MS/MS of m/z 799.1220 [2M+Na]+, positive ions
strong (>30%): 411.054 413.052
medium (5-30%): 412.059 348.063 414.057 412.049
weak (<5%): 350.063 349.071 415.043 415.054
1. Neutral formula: C19H17ClN2O3S
2. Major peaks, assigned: 411.054 C19H17ClN2NaO3S+; 349.071 C18H15ClN2NaO2+
3. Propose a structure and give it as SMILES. C(=O)(Nc1ccc(Cl)c(CS(C)=O)c1)c1ccc(-c2ccco2)nc1C
4. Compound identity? N-[4-chloro-3-(methanesulfinylmethyl)phenyl]-6-(furan-2-yl)-2-methylpyridine-3-carboxamide
5. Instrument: Bruker timsTOF Pro 2
6. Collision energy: 40 eV
7. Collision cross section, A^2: 275.0
